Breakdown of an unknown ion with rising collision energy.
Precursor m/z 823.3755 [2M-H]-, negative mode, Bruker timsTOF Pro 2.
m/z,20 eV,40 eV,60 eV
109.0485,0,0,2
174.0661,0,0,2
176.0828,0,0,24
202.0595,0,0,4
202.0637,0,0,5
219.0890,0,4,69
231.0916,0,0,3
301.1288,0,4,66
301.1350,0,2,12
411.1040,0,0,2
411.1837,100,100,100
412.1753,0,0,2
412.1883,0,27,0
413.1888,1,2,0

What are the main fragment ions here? 411.1837 C22H24FN4O3-; 219.0890 C10H11N4O2-; 176.0828 C9H10N3O-
Anyone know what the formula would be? C22H25FN4O3
SMILES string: Cc1nc2cc(=O)[nH]n2c(C)c1CC(=O)N1CCC(O)(Cc2ccc(F)cc2)CC1
